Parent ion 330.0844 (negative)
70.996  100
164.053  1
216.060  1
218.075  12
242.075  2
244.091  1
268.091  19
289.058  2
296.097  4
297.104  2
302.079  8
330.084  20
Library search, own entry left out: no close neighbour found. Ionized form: [M-H]-. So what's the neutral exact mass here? 331.0925. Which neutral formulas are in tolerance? C15H17N5S2 (-2.6 ppm), C16H23Cl2NS (-3.5 ppm), C11H20ClF2N3O2S (-4.8 ppm); 35 CHNOPSFCl formulas within 5 ppm. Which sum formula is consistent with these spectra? C15H17N5S2. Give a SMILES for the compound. Cc1nnsc1CNc1ncnc2sc3c(c12)CCC(C)C3. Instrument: Orbitrap ID-X. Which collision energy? NCE 30%.
